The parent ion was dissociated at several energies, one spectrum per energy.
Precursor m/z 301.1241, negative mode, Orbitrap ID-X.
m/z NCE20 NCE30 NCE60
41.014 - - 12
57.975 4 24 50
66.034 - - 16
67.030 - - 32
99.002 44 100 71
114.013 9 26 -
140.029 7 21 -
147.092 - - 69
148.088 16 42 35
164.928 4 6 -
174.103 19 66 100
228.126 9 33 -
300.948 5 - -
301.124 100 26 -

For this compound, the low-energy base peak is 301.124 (C14H17N6S-) and the high-energy base peak is 174.103 (C10H12N3-).
Q: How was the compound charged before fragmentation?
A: [M-H]-
Q: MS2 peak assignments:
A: 174.103 C10H12N3-, 148.088 C8H10N3-, 147.092 C9H11N2-, 140.029 C5H6N3S-, 114.013 C3H4N3S-, 99.002 C3H3N2S-, 67.030 C3H3N2-
Q: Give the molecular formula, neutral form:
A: C14H18N6S
Q: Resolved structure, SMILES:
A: Cc1cc(NC2CN(c3nnc(C)s3)C2)nc(C2CC2)n1
